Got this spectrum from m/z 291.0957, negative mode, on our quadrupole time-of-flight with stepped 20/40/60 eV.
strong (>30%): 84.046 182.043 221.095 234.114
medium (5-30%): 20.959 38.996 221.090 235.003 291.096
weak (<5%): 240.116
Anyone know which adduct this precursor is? [M-H]-
Which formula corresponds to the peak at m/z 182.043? C6H7F3NO2-
What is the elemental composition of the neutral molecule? C12H15F3N2O3
Compound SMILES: CCC(NC(=O)c1cc(C2CC2)no1)C(O)C(F)(F)F
